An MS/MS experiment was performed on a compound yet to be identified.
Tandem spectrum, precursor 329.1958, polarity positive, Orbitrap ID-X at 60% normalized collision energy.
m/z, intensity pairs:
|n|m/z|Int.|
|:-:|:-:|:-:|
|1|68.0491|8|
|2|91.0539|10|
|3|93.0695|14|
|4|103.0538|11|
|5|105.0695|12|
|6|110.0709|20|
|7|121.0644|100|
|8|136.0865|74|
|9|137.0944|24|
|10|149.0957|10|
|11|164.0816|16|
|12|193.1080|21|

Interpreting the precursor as [M+H]+ gives M = 329.1958 - 1.0073, i.e. 328.1885 Da.
Entry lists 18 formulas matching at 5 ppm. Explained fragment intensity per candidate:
C11H21FN10O +0.4 ppm, 100%
C13H25ClN8 -1.7 ppm, 69%
C14H20N10 +3.9 ppm, 54%
C18H24N4O2 -4.3 ppm, 100%
Tied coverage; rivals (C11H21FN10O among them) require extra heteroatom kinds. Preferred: C18H24N4O2, -4.3 ppm, RDBE 9.
Proposed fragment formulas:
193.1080 C9H13N4O+, loss of C9H12O
164.0816 C8H10N3O+, loss of C10H15NO
137.0944 C7H11N3+, loss of C11H14NO2
136.0865 C7H10N3+, loss of C11H15NO2
121.0644 C8H9O+, loss of C10H16N4O
110.0709 C5H8N3+, loss of C13H17NO2
105.0695 C8H9+, loss of C10H16N4O2
103.0538 C8H7+, loss of C10H18N4O2
93.0695 C7H9+, loss of C11H16N4O2
These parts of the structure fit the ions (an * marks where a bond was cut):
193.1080 *CNC(=O)C1CCc2nc(C)nn2C1
164.0816 *C(=O)C1CCc2nc(C)nn2C1
137.0944 *C1CCc2nc(C)nn2C1
136.0865 *C1CCc2nc(C)nn2C1
Formula C18H24N4O2 - structure O(CC)c1ccccc1CCNC(=O)C1CCc2nc(C)nn2C1.
